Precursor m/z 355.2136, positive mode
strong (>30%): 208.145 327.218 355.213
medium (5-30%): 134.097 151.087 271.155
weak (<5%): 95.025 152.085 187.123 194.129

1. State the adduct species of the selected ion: [M+H]+
2. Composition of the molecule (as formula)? C20H26N4O2
3. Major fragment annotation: 327.218 C19H27N4O+, 208.145 C11H18N3O+, 151.087 C8H11N2O+
4. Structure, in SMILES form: CC(C)Cn1nccc1C(=O)N1CCCNC(=O)C1Cc1ccccc1
5. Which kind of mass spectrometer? Bruker timsTOF Pro 2
6. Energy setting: 20 eV
7. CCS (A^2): 181.2
